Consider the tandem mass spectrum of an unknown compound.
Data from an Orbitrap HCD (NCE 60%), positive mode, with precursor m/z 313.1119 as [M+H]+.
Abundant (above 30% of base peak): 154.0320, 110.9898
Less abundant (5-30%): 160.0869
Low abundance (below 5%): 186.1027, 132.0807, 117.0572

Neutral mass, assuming [M+H]+: 313.1119 - 1.0073 = 312.1046 Da.
There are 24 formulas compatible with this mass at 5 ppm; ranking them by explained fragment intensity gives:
C16H16N4OS +0.5 ppm, 100%
C8H18ClFN8S -0.5 ppm, 100%
C13H17FN4O2S -3.2 ppm, 100%
C14H21N2O2PS -4.8 ppm, 91%
Result: C16H16N4OS (+0.5 ppm, RDBE 11). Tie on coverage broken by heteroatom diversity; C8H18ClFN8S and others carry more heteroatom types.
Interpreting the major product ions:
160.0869 C9H10N3+, loss of C7H7NOS
154.0320 C7H8NOS+, loss of C9H9N3
110.9898 C5H3OS+, loss of C11H14N4
Record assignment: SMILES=Cc1cc(-c2cccnc2)nn1CCNC(=O)c1ccsc1; formula=C16H16N4OS
